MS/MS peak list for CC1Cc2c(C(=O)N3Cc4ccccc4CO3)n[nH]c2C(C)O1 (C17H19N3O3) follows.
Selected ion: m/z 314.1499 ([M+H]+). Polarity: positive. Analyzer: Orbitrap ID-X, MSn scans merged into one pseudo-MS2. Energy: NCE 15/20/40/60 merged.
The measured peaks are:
MZ,Abund
51.0229,2
53.0386,9
54.0338,3
67.0178,51
77.0386,2
80.0495,7
91.0543,5
95.0492,9
117.0574,4
118.0650,17
135.0554,48
153.0659,34
179.0816,38
197.0921,100
314.1503,32
